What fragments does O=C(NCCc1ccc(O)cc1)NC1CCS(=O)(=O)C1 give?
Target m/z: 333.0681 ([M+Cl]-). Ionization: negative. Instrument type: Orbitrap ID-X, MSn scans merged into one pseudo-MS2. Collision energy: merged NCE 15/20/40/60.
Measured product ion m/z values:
ABUNDANT [>30%] at m/z 333.0678.
LESS ABUNDANT [5-30%] at m/z 297.0904, 179.0825, 78.9860, 59.0250.
LOW ABUNDANCE [<5%] at m/z 136.0769, 119.0505, 63.9623.
